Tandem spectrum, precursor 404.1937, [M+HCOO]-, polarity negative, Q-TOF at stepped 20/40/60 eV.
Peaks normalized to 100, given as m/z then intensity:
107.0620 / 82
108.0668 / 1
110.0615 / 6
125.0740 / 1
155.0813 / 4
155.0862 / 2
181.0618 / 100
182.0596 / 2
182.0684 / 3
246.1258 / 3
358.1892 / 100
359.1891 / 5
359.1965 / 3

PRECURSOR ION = C19H26N5O5-
FRAGMENTS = 359.1965 C18H25N5O3-, 358.1892 C18H24N5O3-, 155.0813 C7H11N2O2-, 110.0615 C6H8NO-, 107.0620 C6H7N2-
FORMULA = C18H25N5O3
SMILES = Cc1ccc(NC(=O)NC(c2nc(C(C)C)no2)C2CCOCC2)cn1
NAME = 3-(6-methylpyridin-3-yl)-1-[(oxan-4-yl)[3-(propan-2-yl)-1,2,4-oxadiazol-5-yl]methyl]urea
